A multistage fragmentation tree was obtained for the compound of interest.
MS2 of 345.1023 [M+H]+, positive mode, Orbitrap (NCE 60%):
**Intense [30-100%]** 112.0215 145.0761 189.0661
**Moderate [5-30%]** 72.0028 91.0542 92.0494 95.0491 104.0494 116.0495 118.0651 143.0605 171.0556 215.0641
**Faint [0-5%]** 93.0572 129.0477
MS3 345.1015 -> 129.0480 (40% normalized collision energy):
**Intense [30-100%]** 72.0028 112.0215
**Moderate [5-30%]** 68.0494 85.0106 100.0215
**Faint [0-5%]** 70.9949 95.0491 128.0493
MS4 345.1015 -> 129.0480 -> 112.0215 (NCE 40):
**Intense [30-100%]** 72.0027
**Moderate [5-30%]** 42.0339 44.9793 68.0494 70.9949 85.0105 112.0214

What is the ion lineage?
C16H17N4O3S+ -(C11H8N2O3)-> C5H9N2S+ -(H3N)-> C5H6NS+
Question: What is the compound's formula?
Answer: C16H16N4O3S
Question: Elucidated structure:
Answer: Cc1csc(CNC(=O)C2CC(C(=O)O)=NN2c2ccccc2)n1
